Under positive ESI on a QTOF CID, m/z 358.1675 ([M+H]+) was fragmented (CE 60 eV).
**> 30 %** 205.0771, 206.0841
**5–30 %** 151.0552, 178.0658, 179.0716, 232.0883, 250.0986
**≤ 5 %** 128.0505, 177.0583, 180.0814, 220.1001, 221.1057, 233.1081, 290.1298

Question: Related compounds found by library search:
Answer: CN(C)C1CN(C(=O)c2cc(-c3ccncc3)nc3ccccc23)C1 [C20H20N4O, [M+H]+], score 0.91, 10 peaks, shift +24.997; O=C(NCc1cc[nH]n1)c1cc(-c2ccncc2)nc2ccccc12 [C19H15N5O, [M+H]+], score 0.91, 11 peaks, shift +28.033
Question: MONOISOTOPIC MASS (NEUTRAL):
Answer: 357.1590
Question: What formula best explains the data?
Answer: C21H19N5O
Question: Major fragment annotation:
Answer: 250.0986 C15H12N3O+; 232.0883 C15H10N3+; 206.0841 C14H10N2+; 205.0771 C14H9N2+
Question: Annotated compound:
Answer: N-[1-(1H-pyrazol-1-yl)propan-2-yl]-2-(pyridin-4-yl)quinoline-4-carboxamide
Question: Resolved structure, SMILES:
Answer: CC(Cn1cccn1)NC(=O)c1cc(-c2ccncc2)nc2ccccc12
